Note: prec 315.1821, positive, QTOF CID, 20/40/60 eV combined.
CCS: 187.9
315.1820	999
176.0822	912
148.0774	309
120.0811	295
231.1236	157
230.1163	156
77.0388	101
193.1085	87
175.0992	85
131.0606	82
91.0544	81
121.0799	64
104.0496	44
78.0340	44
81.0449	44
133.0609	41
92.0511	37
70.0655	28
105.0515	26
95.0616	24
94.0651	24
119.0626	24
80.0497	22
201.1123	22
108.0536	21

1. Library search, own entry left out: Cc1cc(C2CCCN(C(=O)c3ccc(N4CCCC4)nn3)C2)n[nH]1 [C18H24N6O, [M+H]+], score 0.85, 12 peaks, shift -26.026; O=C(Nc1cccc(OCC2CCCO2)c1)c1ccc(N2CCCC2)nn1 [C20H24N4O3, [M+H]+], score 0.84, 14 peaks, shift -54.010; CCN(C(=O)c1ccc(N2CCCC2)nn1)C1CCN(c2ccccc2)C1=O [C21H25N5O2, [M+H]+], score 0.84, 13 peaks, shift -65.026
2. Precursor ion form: [M+H]+
3. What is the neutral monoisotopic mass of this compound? 314.1743
4. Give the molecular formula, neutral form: C17H22N4O2
5. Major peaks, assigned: 231.1236 C12H15N4O+, 176.0822 C9H10N3O+, 148.0774 C9H10NO+, 120.0811 C8H10N+, 77.0388 C6H5+
6. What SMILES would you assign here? C1COCCC1C(C#C)NC(=O)c1ccc(N2CCCC2)nn1
